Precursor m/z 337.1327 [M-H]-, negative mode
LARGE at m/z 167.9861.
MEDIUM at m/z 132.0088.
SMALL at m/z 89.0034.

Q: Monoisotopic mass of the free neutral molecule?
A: 338.1397
Q: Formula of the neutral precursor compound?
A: C17H23ClN2O3
Q: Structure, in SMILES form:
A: COc1ccc(NC(=O)CN2CCOC3(CCCC3)C2)cc1Cl
Q: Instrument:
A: Bruker timsTOF Pro 2
Q: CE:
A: 60 eV
Q: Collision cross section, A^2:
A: 188.0
